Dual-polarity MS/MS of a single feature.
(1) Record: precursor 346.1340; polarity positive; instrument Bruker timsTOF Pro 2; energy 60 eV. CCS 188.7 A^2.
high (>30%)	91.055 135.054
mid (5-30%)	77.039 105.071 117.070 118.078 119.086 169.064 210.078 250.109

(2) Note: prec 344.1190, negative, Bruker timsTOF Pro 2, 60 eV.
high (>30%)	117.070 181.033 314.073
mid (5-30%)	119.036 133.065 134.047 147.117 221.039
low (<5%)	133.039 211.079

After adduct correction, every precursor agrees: 345.1267 from 346.1340 as [M+H]+, 345.1263 from 344.1190 as [M-H]-.
Composition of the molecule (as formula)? C16H19N5O2S. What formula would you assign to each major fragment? from the [M+H]+ precursor, 119.086 C9H11+, 118.078 C9H10+, 117.070 C9H9+, 77.039 C6H5+. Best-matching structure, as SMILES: CCC(C)(C)c1ccc(S(=O)(=O)Nc2nc3cnccn3n2)cc1.
